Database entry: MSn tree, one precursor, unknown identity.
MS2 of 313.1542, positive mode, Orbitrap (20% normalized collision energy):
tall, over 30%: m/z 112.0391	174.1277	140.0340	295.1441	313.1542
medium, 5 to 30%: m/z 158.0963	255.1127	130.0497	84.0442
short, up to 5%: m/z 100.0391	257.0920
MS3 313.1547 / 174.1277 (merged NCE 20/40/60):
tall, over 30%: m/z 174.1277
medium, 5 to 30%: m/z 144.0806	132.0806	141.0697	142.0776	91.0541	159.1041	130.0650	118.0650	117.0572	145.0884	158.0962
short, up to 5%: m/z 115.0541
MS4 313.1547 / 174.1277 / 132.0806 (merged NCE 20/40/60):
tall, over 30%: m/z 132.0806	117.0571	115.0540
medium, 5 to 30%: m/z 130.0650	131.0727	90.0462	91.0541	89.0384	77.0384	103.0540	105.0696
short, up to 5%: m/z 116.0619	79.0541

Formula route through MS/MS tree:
C18H21N2O3+, minus C6H5NO3 gives C12H16N+, minus C3H6 gives C9H10N+
Adduct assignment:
[M+H]+
Molecular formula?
C18H20N2O3
Identify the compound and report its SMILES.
CC1=CC(C)(C)N(C(=O)CN2C(=O)CCC2=O)c2ccccc21
Which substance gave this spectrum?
1-[2-oxo-2-(2,2,4-trimethyl-1(2H)-quinolinyl)ethyl]-2,5-pyrrolidinedione
